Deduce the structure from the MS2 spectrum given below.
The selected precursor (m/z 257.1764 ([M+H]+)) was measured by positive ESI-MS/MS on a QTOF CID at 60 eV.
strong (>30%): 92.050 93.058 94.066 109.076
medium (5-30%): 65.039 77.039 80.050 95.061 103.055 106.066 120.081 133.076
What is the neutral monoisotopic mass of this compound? 256.1688
Formula, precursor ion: C15H21N4+
Assign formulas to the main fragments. 94.066 C6H8N+; 93.058 C6H7N+; 92.050 C6H6N+
Propose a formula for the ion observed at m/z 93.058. C6H7N+
Proposed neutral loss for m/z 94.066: C9H13N3
Which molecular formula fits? C15H20N4
rdbe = 8
Functional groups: tertiary amine; pyridine; piperidine; pyrazole
Structure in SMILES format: Cc1cc(C2CCCN(Cc3cccnc3)C2)n[nH]1
